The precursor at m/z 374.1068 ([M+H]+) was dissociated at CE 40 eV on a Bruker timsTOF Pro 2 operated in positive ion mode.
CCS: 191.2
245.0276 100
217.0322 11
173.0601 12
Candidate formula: C19H19NO5S
Annotate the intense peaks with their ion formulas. 245.0276 C13H9O3S+; 217.0322 C12H9O2S+
Groups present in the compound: carboxylic acid, amide, benzene ring, pyrrolidine, thiophene
Deduced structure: c1cc(-c2ccc(C(=O)N3CCC(C)(C(=O)O)C3)s2)cc2c1OCCO2
